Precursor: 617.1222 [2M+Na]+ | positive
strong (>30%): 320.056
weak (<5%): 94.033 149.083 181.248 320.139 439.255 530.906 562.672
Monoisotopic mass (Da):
297.0671
Identify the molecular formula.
C13H15NO5S
Sum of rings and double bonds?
7
Translate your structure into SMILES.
O=C(O)C1CN(C(=O)c2cc3c(s2)CCOC3)CCO1
Instrument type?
Bruker timsTOF Pro 2
Which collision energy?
40 eV
Collision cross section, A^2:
235.9
